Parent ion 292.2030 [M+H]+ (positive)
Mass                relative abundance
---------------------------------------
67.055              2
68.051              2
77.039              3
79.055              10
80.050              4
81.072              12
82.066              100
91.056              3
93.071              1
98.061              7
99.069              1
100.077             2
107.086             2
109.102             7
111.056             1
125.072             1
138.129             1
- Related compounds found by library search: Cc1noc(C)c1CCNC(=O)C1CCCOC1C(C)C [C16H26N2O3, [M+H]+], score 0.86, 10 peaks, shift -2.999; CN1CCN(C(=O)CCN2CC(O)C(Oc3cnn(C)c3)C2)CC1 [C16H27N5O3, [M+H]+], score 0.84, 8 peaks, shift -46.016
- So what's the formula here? C16H25N3O2
- Molecular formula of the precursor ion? C16H26N3O2+
- So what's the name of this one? (3R,4R)-1-[2-(cyclohex-1-en-1-yl)ethyl]-4-[(1-methyl-1H-pyrazol-4-yl)oxy]pyrrolidin-3-ol
- Deduced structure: Cn1cc(OC2CN(CCC3=CCCCC3)CC2O)cn1
- Instrument: Bruker timsTOF Pro 2
- Which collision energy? 60 eV
- CCS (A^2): 174.4
